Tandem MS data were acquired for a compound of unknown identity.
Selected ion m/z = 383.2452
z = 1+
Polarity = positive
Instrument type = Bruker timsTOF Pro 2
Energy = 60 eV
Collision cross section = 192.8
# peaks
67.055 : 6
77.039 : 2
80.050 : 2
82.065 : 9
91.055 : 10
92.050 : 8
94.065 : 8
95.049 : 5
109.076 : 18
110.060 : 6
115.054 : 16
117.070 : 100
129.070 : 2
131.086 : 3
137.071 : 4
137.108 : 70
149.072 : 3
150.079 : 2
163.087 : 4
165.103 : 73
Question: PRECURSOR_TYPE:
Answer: [M+H]+
Question: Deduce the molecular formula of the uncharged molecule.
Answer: C22H30N4O2
Question: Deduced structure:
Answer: CCc1n[nH]c(=O)c(CNC(=O)NC2c3ccccc3CCCC2C)c1CC
